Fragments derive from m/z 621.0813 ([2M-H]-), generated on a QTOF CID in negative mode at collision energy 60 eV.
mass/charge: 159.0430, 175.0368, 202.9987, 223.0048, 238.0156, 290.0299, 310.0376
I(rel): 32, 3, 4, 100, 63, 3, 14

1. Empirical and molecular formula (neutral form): C11H12F3NO4S
2. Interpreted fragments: 238.0156 C8H7F3NO2S-
3. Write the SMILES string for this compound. CC(NS(=O)(=O)c1ccc(CC(F)(F)F)cc1)C(=O)O
4. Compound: (2S)-2-[4-(2,2,2-trifluoroethyl)benzenesulfonamido]propanoic acid
